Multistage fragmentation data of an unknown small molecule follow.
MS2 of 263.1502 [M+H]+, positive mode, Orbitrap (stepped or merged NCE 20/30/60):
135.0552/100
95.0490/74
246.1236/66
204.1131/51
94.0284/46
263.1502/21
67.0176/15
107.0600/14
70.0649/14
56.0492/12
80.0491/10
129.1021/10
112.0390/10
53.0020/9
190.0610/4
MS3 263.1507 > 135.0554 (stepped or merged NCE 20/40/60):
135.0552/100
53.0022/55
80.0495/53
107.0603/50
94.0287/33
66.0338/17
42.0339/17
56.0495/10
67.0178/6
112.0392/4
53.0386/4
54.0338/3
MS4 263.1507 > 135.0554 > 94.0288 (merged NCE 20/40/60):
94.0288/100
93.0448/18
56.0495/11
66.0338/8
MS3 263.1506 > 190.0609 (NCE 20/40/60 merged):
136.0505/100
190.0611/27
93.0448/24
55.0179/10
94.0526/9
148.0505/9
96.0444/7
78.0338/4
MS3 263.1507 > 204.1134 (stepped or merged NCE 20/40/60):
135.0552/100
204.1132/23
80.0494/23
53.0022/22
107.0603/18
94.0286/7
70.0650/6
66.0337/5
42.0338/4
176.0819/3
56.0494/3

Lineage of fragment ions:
C13H19N4O2+ -(C6H12N2O)-> C7H7N2O+ -(C2H3N)-> C5H4NO+
C13H19N4O2+ -(C4H11N)-> C9H8N3O2+
C13H19N4O2+ -(C2H5NO)-> C11H14N3O+
formula	C13H18N4O2
smiles	Cc1ncc(C(=O)NC2(CC(N)=O)CCC2)c(C)n1
